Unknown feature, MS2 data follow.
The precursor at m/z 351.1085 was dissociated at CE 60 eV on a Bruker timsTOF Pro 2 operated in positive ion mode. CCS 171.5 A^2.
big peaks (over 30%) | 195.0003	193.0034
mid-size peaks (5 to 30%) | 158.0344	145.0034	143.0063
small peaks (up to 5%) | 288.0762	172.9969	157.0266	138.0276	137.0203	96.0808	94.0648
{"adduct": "[M+H]+", "formula": "C15H18ClF3N2O2", "name": "2-(1-{[2-chloro-5-(trifluoromethyl)phenyl]methyl}-3-hydroxypiperidin-3-yl)acetamide", "smiles": "NC(=O)CC1(O)CCCN(Cc2cc(C(F)(F)F)ccc2Cl)C1"}
